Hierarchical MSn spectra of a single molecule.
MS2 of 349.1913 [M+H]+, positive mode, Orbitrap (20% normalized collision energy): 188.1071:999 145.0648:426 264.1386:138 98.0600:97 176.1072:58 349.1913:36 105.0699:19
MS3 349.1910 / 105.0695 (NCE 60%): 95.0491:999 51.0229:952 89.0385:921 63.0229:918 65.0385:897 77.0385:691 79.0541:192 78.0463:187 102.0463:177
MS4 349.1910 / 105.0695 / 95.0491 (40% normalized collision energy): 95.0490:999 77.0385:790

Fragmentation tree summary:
C22H25N2O2+, minus C14H16N2O2 gives C8H9+
{"formula": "C22H24N2O2", "smiles": "O=C(NCc1ccc(CN2CCCC2=O)cc1)c1cccc2c1CCC2"}
